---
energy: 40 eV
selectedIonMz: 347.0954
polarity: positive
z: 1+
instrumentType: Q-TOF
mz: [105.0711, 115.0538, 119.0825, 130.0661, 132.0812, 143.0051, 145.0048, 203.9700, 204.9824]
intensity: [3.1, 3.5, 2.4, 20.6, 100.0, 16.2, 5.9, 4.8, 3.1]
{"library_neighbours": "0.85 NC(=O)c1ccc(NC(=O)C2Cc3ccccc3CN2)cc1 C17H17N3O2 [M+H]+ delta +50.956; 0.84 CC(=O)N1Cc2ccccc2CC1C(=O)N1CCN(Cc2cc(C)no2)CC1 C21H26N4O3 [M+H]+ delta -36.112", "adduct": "[M+H]+", "neutral_mass": "346.0884", "formula": "C18H16ClFN2O2", "fragments": "143.0051 C7H5ClF+, 132.0812 C9H10N+, 115.0538 C9H7+", "smiles": "NC(=O)C1Cc2ccccc2CN1C(=O)Cc1c(F)cccc1Cl"}
